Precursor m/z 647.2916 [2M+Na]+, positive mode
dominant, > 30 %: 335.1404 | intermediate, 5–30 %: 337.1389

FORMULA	C15H24N2O3S
INSTRUMENT	Bruker timsTOF Pro 2
COLLISION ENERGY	20/40/60 eV combined
CCS	249.5
